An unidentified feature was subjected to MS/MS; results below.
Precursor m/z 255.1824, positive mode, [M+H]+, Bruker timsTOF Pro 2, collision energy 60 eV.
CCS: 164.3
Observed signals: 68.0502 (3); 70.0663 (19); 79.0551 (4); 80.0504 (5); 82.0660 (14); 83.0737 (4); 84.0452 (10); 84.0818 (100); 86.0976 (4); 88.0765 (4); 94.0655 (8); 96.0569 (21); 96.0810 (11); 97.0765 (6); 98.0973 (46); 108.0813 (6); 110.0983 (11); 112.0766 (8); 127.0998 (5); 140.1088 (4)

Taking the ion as [M+H]+, the neutral mass is 255.1824 - 1.0073 = 254.1751 Da.
3 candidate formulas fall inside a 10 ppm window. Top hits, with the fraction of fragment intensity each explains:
C9H23FN4O3 -1.2 ppm, 3%
C12H22N4O2 +3.3 ppm, 100%
C7H23ClN8 +6.7 ppm, 3%
For C12H22N4O2, m/z 84.0452 corresponds to C4H6NO+; C7H23ClN8 offers no such fragment.
Consensus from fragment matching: C12H22N4O2 (+3.3 ppm error, RDBE 4).
Consistent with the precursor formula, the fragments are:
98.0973 C6H12N+, loss of C6H11N3O2
96.0569 C4H6N3+, loss of C8H17NO2
84.0818 C5H10N+, loss of C7H13N3O2
82.0660 C5H8N+, loss of C7H15N3O2
70.0663 C4H8N+, loss of C8H15N3O2
Substructures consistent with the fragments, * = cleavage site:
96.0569 *Cc1cnnn1C
Compound: C1(COC)CN(Cc2cnnn2C)CC(C)(C)O1; Formula: C12H22N4O2
